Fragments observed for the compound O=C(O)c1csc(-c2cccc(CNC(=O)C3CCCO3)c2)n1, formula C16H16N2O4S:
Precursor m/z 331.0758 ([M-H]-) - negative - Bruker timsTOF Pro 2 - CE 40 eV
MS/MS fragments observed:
strong (>30%): 229.099 287.086
medium (5-30%): 201.013 272.062 247.068 150.014 102.035 188.039 156.081 201.065 131.060
weak (<5%): 157.040 156.035 187.036 114.056 170.050
CCS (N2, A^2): 185.8
